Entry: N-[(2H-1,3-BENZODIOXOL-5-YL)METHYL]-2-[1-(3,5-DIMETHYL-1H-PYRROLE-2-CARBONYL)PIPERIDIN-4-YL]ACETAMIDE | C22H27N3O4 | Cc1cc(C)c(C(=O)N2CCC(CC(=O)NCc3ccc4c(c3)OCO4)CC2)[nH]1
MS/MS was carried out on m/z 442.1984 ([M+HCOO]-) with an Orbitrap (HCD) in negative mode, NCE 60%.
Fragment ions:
(41.9980,4.7) "CNO-" / (44.9976,100.0) "CHO2-" / (94.0657,5.8) "C6H8N-" / (121.0290,4.7) "C7H5O2-" / (137.0715,24.6) "C7H9N2O-" / (141.1028,2.1) "C7H13N2O-" / (150.0555,2.9) "C8H8NO2-" / (247.1450,4.6) "C14H19N2O2-" / (275.1400,51.3) "C15H19N2O3-"
